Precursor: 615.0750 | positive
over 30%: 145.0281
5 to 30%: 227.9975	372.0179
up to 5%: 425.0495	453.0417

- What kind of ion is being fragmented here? [M+H]+
- Possible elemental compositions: C29H24Cl2N2O7S (-0.7 ppm), C28H21ClF5O6P (-1.2 ppm), C27H16F6O10 (+4.8 ppm); 580 CHNOPSFCl formulas within 5 ppm
- Suggest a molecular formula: C29H24Cl2N2O7S
- Classification: Carboxylic acids and derivatives / Amino acids, peptides, and analogues
- Molecular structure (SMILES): C(=O)(NC(Cc1cccc(S(C)(=O)=O)c1)C(=O)O)c1c(Cl)cc2c(c1Cl)CCN(C(=O)c1ccc3ccoc3c1)C2
- Exam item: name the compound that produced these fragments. Lifitegrast
- Which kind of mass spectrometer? Orbitrap ID-X
- Which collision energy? NCE 20
